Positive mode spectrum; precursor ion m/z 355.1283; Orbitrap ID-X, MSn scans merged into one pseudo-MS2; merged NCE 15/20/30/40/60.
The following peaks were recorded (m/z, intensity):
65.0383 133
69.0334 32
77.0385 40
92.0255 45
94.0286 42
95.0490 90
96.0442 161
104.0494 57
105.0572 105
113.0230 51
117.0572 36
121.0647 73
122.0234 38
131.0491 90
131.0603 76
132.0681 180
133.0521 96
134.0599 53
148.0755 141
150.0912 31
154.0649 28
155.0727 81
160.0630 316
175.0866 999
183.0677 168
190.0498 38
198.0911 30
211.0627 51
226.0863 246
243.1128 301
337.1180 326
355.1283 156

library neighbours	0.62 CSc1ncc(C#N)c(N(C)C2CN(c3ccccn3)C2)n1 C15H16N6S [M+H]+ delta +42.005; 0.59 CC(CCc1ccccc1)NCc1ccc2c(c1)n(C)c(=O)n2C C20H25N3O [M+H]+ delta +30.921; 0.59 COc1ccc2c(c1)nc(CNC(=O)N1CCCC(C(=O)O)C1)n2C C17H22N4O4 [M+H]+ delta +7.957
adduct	[M+H]+
formula	C19H18N2O5
fragments	337.1180 C19H17N2O4+, 175.0866 C10H11N2O+, 160.0630 C9H8N2O+
groups	carboxylic acid, amide, methoxy, benzene ring, furan
smiles	c1coc(C2CC(c3ccc(OC)cc3)=NN2C(=O)C2CC2C(=O)O)c1
